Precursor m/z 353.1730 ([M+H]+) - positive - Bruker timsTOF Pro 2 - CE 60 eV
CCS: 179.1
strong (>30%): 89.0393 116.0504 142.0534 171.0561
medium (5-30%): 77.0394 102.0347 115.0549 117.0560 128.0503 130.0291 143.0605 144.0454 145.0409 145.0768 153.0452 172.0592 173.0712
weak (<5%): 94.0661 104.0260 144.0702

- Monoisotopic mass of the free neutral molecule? 352.1648
- What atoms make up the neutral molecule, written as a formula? C18H20N6O2
- Anyone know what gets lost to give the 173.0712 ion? C8H12N4O
- Output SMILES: c1cccc(-n2nccc2C(=O)N2CC(OC)C(c3cn(C)nn3)C2)c1
